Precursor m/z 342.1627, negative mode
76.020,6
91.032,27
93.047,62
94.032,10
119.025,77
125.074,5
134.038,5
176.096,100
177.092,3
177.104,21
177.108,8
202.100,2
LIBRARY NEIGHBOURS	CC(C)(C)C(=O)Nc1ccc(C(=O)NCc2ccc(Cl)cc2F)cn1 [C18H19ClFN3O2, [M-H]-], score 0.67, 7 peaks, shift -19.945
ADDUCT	[M-H]-
FORMULA	C19H22FN3O2
PRECURSOR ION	C19H21FN3O2-
FRAGMENTS	177.104 C10H13N2O-, 176.096 C10H12N2O-, 119.025 C6H3N2O-
SMILES	CC(C)(C)C(=O)Nc1ccc(C(=O)NC(C)c2ccc(F)cc2)cn1
INSTRUMENT	Bruker timsTOF Pro 2
COLLISION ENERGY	60 eV
CCS	197.9
